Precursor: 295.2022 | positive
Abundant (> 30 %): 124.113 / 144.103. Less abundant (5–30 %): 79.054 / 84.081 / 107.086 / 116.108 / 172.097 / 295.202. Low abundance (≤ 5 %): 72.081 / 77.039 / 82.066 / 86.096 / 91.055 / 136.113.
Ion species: [M+H]+
Formula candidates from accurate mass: C9H26N8OS (-0.4 ppm), C16H26N2O3 (+2.0 ppm), C14H31O4P (-3.6 ppm), C14H23FN6 (-6.5 ppm), C13H30N2O3S (-9.5 ppm); 13 CHNOPSFCl formulas within 10 ppm
Formula: C16H26N2O3
Best-matching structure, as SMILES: COCC(=O)NC(C(=O)N1CC2C3CCC(C3)C21)C(C)C
Instrument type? Bruker timsTOF Pro 2
Energy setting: 20/40/60 eV combined
Collision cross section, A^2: 169.7
